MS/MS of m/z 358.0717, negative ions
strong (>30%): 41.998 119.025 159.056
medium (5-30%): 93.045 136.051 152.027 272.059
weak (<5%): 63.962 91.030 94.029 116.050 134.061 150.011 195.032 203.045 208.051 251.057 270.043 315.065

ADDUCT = [M-H]-
FORMULA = C16H14ClN5O3
PRECURSOR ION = C16H13ClN5O3-
DIAGNOSTIC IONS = 41.998 = cyanate
SMILES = NC(=O)c1ccc(NC(=O)c2ccc(Cl)c(N3CCNC3=O)c2)cn1
INSTRUMENT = Orbitrap ID-X
COLLISION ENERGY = NCE 60%
